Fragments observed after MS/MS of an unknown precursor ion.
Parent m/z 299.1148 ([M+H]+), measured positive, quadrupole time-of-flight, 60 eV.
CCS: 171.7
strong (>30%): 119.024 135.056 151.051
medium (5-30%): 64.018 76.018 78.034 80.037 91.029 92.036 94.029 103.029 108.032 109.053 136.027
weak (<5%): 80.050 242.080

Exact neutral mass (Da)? 298.1066. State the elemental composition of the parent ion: C15H15N4O3+. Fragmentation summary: 94.029 C5H4NO+; 78.034 C5H4N+; 76.018 C5H2N+. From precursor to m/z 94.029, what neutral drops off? C10H11N3O2. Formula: C15H14N4O3. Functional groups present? methoxy; pyridine. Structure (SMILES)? CCOc1cccnc1-c1nc(-c2ccnc(OC)c2)no1.
